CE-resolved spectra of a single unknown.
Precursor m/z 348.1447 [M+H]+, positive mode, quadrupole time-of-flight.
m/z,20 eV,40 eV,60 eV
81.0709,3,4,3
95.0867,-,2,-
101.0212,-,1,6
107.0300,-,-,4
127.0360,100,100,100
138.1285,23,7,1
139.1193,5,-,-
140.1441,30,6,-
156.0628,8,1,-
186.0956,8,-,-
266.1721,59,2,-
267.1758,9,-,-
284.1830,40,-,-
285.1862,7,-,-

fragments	140.1441 C9H18N+, 138.1285 C9H16N+, 127.0360 C7H5F2+
formula	C16H23F2NO3S
smiles	C(O)CC1(CNS(=O)(=O)Cc2c(F)cccc2F)CCCCC1
